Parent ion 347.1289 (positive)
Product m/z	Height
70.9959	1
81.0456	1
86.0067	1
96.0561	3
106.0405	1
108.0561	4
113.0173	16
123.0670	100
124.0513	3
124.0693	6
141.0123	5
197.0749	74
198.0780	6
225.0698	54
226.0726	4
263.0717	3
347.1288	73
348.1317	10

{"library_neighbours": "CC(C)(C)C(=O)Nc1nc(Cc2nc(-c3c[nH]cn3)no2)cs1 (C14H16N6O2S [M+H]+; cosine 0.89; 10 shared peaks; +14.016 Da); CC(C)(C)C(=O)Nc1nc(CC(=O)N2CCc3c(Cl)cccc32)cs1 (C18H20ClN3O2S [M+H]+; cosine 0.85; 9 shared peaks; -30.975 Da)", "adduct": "[M+H]+", "formula": "C15H18N6O2S", "fragments": "197.0749 C9H13N2OS+, 123.0670 C5H7N4+, 113.0173 C4H5N2S+", "smiles": "Cn1nccc1-c1noc(Cc2csc(NC(=O)C(C)(C)C)n2)n1", "name": "2,2-dimethyl-N-(4-{[3-(1-methyl-1H-pyrazol-5-yl)-1,2,4-oxadiazol-5-yl]methyl}-1,3-thiazol-2-yl)propanamide", "instrument": "Bruker timsTOF Pro 2", "collision_energy": "20/40/60 eV combined", "ccs": "185.1"}
